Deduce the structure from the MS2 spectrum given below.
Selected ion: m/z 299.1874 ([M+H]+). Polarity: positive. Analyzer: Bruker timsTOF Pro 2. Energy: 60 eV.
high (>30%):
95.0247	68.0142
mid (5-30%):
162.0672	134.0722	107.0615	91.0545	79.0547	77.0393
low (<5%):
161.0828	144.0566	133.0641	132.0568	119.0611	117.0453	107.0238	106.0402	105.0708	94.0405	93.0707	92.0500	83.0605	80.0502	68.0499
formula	C17H22N4O
smiles	Nc1nc(C2CC2)ncc1C(=O)N1CC2(CCC2)C1C1CC1
name	2-cyclopropyl-5-{1-cyclopropyl-2-azaspiro[3.3]heptane-2-carbonyl}pyrimidin-4-amine
